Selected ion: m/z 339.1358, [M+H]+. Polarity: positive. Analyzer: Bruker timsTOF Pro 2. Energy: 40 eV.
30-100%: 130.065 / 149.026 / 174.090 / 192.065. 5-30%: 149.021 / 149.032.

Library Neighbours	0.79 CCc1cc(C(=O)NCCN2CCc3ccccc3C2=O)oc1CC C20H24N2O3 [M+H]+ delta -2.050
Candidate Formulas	C17H15FN6O (-1.8 ppm), C12H15F5N6 (+2.0 ppm), C16H22N2O4S (-4.4 ppm), C15H22F3O3P (+7.9 ppm); 70 CHNOPSFCl formulas within 10 ppm
Formula	C16H22N2O4S
Groups	sulfonamide, carbamate, benzene ring, piperazine
Smiles	CCOC(=O)N1CCN(S(=O)(=O)c2ccc3c(c2)CCC3)CC1
